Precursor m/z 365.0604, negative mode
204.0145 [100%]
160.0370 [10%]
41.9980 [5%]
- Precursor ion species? [M-H]-
- Formulas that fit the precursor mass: C14H17F3N2O2S2 (-1.9 ppm), C10H23ClN2O6S2 (-2.5 ppm), C14H9F3N6O3 (-3.1 ppm); 80 CHNOPSFCl formulas within 5 ppm
- Which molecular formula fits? C14H17F3N2O2S2
- Annotated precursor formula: C14H16F3N2O2S2-
- Annotation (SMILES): O=C(NCC1(O)CSCCSC1)Nc1ccc(C(F)(F)F)cc1
- Instrument: Orbitrap ID-X
- CE: 20% (normalized)
